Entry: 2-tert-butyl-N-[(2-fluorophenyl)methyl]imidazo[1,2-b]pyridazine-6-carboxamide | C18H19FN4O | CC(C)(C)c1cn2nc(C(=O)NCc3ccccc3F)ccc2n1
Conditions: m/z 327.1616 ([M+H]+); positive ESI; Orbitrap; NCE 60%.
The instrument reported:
109.0444/1.00; 176.1180/0.24; 120.0552/0.13; 161.0944/0.11; 160.0864/0.08; 57.0695/0.07
